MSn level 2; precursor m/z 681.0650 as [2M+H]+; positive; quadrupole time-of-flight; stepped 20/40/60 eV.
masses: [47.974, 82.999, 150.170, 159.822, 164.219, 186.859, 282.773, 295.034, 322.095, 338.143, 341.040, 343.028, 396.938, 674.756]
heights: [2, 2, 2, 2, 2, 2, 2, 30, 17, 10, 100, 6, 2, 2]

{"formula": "C14H13ClN2O4S", "smiles": "c1cccc(CC(NS(=O)(=O)c2cncc(Cl)c2)C(=O)O)c1"}
